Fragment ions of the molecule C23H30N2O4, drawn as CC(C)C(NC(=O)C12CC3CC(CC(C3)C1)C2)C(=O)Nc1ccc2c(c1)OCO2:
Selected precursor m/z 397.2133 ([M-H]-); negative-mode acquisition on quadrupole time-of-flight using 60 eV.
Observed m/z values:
large (30-100%) at m/z 136.041,134.025,118.030,108.046,107.038,95.014.
medium (5-30%) at m/z 260.167,178.124,106.030,93.036,90.035,65.999.
CCS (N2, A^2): 206.1
